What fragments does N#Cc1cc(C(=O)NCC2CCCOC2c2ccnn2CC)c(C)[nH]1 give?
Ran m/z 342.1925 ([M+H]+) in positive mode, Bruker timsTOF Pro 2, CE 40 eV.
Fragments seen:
109.077,123(C6H9N2+) 133.040,810(C7H5N2O+) 135.093,113(C8H11N2+) 147.093,57(C9H11N2+) 149.108,77(C9H13N2+) 163.124,59(C10H15N2+) 181.134,1000(C10H17N2O+) 193.134,214(C11H17N2O+)
